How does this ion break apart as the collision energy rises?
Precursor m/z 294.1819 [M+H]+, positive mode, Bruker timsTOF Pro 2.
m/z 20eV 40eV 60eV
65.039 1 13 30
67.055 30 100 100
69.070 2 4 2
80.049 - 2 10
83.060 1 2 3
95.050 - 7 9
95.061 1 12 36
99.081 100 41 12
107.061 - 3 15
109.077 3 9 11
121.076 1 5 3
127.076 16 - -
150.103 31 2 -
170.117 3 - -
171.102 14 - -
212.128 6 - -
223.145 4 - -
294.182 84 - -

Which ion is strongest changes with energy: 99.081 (C6H11O+) at the low end, 67.055 (C5H7+) at the high end.
Question: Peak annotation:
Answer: 171.102 C9H15O3+, 150.103 C8H12N3+, 127.076 C7H11O2+, 109.077 C6H9N2+, 107.061 C6H7N2+, 99.081 C6H11O+, 95.061 C5H7N2+, 67.055 C5H7+
Question: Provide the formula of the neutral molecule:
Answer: C15H23N3O3
Question: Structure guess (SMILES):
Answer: COCC1(C(=O)N2CCOC(c3cnn(C)c3)C2)CCC1
